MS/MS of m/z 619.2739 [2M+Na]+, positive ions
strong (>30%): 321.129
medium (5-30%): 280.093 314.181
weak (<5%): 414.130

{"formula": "C16H18N4O2", "instrument": "Bruker timsTOF Pro 2", "collision_energy": "40 eV", "ccs": "229.6"}
